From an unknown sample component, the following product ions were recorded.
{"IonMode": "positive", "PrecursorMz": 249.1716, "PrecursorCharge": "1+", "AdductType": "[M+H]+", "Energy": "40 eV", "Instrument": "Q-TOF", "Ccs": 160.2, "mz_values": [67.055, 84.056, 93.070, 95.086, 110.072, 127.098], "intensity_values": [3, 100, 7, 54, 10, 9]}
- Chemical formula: C13H20N4O
- Elucidated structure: CC(NC(=O)C1CC=CCC1C)c1nncn1C
